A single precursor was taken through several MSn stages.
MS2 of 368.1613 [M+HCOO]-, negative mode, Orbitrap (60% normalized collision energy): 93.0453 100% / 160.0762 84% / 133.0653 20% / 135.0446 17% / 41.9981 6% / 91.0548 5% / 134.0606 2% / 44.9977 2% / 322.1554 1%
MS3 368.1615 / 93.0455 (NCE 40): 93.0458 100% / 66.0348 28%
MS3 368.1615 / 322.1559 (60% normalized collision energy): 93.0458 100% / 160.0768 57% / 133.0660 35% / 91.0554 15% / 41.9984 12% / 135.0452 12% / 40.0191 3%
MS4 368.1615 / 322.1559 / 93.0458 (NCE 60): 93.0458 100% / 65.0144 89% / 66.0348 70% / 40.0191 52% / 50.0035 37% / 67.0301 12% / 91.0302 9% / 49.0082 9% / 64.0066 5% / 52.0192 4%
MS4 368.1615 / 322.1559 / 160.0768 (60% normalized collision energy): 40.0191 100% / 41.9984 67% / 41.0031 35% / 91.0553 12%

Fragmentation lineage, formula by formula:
C20H22N3O4-, minus C15H17NO4 gives C5H5N2-
C20H22N3O4-, minus CH2O2 gives C19H20N3O2-, minus C14H15NO2 gives C5H5N2-
C20H22N3O4-, minus CH2O2 gives C19H20N3O2-, minus C9H10N2O gives C10H10NO-
Formula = C19H21N3O2
Smiles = Cc1ccc(C(=O)N2CCCC(C(=O)Nc3ccncc3)C2)cc1
